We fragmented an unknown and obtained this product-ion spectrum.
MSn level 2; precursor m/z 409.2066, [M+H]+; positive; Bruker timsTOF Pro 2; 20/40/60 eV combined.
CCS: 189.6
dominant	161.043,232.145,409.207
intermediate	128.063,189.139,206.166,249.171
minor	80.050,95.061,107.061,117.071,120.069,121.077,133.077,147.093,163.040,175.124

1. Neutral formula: C23H28N4OS
2. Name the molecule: 3-[1-(1-benzothiophen-2-yl)ethyl]-1-{2-[1-(pyridin-4-yl)piperidin-4-yl]ethyl}urea
3. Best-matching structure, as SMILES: CC(NC(=O)NCCC1CCN(c2ccncc2)CC1)c1cc2ccccc2s1
